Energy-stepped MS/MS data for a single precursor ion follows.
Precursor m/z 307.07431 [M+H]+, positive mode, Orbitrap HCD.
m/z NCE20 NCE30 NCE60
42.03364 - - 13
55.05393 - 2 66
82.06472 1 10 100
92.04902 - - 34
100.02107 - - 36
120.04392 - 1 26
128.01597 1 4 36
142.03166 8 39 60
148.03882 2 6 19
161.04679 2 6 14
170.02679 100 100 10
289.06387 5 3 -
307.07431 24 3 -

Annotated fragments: 170.02679 C7H8NO2S+, 161.04679 C9H7NO2+, 148.03882 C8H6NO2+, 142.03166 C6H8NOS+, 128.01597 C5H6NOS+, 120.04392 C7H6NO+, 100.02107 C4H6NS+, 92.04902 C6H6N+
Proposed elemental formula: C14H14N2O4S
Structure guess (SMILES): Cc1nc(SCC(=O)Nc2ccc3c(c2)OCO3)oc1C
